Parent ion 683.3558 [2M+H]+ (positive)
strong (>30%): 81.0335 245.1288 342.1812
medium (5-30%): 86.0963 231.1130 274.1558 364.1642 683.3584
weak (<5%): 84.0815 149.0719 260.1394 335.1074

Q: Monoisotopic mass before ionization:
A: 341.1739
Q: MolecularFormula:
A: C19H23N3O3
Q: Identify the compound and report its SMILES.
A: O=C(NCc1cccc(C(=O)NCc2ccco2)c1)NCC1CCC1
Q: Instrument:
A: Bruker timsTOF Pro 2
Q: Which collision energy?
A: 20/40/60 eV combined
Q: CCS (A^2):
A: 255.9
